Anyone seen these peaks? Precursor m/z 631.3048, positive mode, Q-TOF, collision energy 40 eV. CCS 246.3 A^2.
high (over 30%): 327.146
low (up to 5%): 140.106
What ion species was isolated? [2M+Na]+
Elemental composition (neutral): C20H20N2O
Which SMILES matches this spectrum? O=C(CCc1c[nH]c2ccccc12)NC1CC1c1ccccc1
